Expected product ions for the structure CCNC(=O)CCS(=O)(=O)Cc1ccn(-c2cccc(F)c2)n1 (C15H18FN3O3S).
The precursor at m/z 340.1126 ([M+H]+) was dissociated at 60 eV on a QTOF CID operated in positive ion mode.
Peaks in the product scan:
strong (>30%): 95.0296 134.0407 135.0483 148.0563 175.0671
medium (5-30%): 101.0392 122.0403 128.0500
